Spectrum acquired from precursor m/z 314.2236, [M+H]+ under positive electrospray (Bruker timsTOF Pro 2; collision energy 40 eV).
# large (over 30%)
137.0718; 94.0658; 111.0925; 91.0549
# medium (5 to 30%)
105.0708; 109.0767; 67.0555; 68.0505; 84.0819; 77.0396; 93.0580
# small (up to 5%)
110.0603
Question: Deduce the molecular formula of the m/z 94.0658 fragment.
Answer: C6H8N+
Question: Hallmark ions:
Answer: 91.0549 = benzyl/tropylium; 84.0819 = tetrahydropyridinium (piperidine type); 77.0396 = phenyl
Question: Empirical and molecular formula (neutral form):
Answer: C19H27N3O
Question: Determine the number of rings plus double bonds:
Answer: 8
Question: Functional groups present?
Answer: nitrile, urea, benzene ring, piperidine
Question: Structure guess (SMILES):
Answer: CC(C)C(CNC(=O)N1CCC(C#N)CC1)Cc1ccccc1
